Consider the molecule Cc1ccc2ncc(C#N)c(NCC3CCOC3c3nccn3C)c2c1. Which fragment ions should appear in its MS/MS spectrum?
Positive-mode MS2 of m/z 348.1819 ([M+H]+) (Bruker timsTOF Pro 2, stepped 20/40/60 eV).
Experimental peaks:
(107.061,0.08) (C6H7N2+)
(121.076,0.05) (C7H9N2+)
(122.084,0.12) (C7H10N2+)
(123.092,0.16) (C7H11N2+)
(135.092,0.18) (C8H11N2+)
(153.103,0.87) (C8H13N2O+)
(154.053,0.13) (C10H6N2+)
(165.103,0.15) (C9H13N2O+)
(181.064,0.75)
(195.080,0.06)
(196.088,0.88) (C12H10N3+)
(348.182,1.00) (C20H22N5O+)
Collision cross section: 184.3
